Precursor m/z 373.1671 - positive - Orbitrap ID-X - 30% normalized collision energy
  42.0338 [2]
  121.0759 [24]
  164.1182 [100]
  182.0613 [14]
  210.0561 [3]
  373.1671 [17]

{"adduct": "[M+H]+", "formula": "C19H21FN4O3", "smiles": "O=C(COc1ccc(F)cc1)NCC(=O)N1CCN(c2ccccn2)CC1", "name": "2-(4-FLUOROPHENOXY)-N-{2-OXO-2-[4-(PYRIDIN-2-YL)PIPERAZIN-1-YL]ETHYL}ACETAMIDE"}
